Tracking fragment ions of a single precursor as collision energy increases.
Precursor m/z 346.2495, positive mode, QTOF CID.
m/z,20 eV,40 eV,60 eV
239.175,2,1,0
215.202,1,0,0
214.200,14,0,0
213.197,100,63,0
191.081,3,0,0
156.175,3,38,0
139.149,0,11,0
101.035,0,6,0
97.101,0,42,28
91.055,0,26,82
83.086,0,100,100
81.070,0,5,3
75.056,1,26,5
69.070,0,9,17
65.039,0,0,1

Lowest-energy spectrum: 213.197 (C12H25N2O+) on top. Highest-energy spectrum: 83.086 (C6H11+) on top.
Question: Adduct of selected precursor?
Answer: [M+H]+
Question: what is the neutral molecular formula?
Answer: C20H31N3O2
Question: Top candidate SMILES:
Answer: CC(C)CC1(CNC(=O)CNC(=O)NCc2ccccc2)CCCC1
